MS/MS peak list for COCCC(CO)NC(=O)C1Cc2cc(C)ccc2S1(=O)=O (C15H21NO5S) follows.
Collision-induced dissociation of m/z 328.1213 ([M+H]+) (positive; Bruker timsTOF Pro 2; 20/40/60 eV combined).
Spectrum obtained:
abundant, >30%: [296.096 [C14H18NO4S+]; 310.112 [C15H20NO4S+]]
less abundant, 5-30%: [91.055 [C7H7+]; 115.055 [C9H7+]; 117.070 [C9H9+]; 145.066 [C10H9O+]; 208.043 [C10H10NO2S+]; 250.054 [C12H12NO3S+]]
low abundance, <5%: [71.050 [C4H7O+]; 125.043 [C7H9S+]; 135.027 [C8H7S+]; 144.081 [C10H10N+]; 209.028 [C10H9O3S+]; 268.064 [C12H14NO4S+]; 278.086 [C14H16NO3S+]; 328.122 [C15H22NO5S+]]
